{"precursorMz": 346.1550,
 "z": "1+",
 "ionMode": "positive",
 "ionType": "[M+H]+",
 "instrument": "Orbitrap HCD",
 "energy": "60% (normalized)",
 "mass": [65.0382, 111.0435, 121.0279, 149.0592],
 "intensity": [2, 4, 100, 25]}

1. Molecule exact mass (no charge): 345.1477
2. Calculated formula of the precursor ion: C21H20N3O2+
3. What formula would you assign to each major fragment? 149.0592 C9H9O2+; 121.0279 C7H5O2+
4. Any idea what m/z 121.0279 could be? C7H5O2+
5. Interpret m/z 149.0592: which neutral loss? C12H11N3
6. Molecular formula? C21H19N3O2
7. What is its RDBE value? 14
8. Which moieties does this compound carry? amide, benzene ring, pyridine
9. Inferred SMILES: CCOc1ccc(C(=O)NN=C(c2ccccc2)c2ccccn2)cc1
10. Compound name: 4-ethoxy-N'-[phenyl(2-pyridinyl)methylene]benzohydrazide
